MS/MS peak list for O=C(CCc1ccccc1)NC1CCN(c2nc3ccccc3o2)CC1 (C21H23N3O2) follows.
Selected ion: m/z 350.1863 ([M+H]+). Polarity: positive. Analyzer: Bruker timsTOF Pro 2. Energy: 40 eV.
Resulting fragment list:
(91.055, 26)
(105.070, 74)
(147.056, 95)
(173.071, 20)
(201.103, 100)
(216.139, 4)
(218.129, 28)
(350.187, 5)
